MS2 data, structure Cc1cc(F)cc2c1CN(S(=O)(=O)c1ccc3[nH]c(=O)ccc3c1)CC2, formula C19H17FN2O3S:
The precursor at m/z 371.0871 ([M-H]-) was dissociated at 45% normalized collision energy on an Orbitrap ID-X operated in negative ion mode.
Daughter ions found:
data <- data.frame(mz = c(119.0372, 143.0372, 144.0451, 146.0243, 159.0321, 206.9991, 208.0069, 371.0871),
  intensity = c(66, 1000, 84, 320, 591, 95, 26, 95),
  ann = c(NA, "C9H5NO-", "C9H6NO-", NA, NA, "C9H5NO3S-", "C9H6NO3S-", "C19H16FN2O3S-"))
